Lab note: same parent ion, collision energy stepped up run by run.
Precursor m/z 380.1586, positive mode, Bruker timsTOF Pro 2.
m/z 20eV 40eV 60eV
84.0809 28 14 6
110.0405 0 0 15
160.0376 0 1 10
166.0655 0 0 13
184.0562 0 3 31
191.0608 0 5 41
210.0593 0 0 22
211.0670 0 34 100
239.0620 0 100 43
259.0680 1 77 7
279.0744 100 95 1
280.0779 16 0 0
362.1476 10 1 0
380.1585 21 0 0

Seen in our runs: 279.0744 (C14H10F3N2O+) tops the low-energy scan, 211.0670 (C13H8FN2+) tops the high-energy scan.
ADDUCT: [M+H]+
FRAGMENTS: 279.0744 C14H10F3N2O+, 259.0680 C14H9F2N2O+, 239.0620 C14H8FN2O+, 211.0670 C13H8FN2+, 210.0593 C13H7FN2+, 191.0608 C13H7N2+, 166.0655 C12H8N+, 110.0405 C6H5FN+
FORMULA: C19H20F3N3O2
SMILES: O=C(c1ccccc1NCc1cccnc1C(F)(F)F)N1CCCC1CO
